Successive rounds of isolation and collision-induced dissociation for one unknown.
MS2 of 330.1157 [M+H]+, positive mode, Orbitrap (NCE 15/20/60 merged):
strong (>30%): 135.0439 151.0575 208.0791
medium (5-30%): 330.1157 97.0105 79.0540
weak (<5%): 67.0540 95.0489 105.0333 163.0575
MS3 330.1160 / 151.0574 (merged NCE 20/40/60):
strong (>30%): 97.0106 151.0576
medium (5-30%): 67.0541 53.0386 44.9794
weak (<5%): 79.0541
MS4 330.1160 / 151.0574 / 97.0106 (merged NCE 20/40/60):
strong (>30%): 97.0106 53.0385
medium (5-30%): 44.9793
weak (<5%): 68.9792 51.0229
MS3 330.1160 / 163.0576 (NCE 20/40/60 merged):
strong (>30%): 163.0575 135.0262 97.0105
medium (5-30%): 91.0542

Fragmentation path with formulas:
C18H20NO3S+, minus C9H9NO3 gives C9H11S+, minus C4H6 gives C5H5S+
C18H20NO3S+, minus C8H9NO3 gives C10H11S+
Assigned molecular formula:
C18H19NO3S
Structure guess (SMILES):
O=C(NCc1ccc2c(c1)OCO2)C1(c2cccs2)CCCC1
